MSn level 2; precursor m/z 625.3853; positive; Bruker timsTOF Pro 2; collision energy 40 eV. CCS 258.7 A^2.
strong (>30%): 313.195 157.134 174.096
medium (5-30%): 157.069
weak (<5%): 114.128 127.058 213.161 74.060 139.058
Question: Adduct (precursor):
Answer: [2M+H]+
Question: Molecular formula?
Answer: C16H28N2O2S
Question: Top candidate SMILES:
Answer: CCC1(CNC(=O)NC2CCOC3(CCSC3)C2)CCC1
